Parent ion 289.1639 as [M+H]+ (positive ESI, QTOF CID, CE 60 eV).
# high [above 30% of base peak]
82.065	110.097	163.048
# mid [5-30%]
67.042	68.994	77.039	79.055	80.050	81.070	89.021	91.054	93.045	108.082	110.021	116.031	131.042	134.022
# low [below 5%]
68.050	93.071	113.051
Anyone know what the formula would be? C13H19F3N4
SMILES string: N1CCC2(NCc3cc(C(F)(F)F)nn3C)CCCC12
